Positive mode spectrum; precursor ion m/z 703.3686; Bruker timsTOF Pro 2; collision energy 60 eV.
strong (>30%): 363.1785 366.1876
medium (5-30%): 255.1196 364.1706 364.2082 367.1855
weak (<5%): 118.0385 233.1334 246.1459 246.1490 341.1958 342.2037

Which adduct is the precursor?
[2M+Na]+
Candidate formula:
C19H24N4O2
Total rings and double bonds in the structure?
10
Assigned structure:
Cc1cccc(OCCN2CCC(C(=O)Nc3ncccn3)CC2)c1
Compound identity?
1-[2-(3-methylphenoxy)ethyl]-N-(pyrimidin-2-yl)piperidine-4-carboxamide
